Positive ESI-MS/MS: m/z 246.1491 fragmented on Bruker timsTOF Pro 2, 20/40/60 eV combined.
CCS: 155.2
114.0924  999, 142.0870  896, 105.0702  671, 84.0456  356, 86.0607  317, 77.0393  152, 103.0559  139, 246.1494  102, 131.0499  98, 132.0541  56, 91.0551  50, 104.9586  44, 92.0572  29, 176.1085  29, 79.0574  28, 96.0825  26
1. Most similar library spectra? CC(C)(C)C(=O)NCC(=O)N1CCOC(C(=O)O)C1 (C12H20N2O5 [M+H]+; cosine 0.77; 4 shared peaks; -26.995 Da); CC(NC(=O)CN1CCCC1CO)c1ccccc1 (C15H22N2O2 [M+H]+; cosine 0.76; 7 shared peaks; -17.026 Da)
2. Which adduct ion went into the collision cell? [M+H-NH3]+
3. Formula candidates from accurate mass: C15H22N2O2 (+0.9 ppm), C8H22N8S (-1.7 ppm), C13H27O3P (-5.4 ppm), C14H27ClO2 (-6.0 ppm); 7 CHNOPSFCl formulas within 10 ppm
4. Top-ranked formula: C15H22N2O2
5. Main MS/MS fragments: 142.0870 C7H12NO2+, 131.0499 C9H7O+, 114.0924 C6H12NO+, 105.0702 C8H9+, 103.0559 C8H7+, 86.0607 C4H8NO+, 84.0456 C4H6NO+, 77.0393 C6H5+
6. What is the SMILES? CC1CN(C(=O)CC(N)c2ccccc2)CCCO1
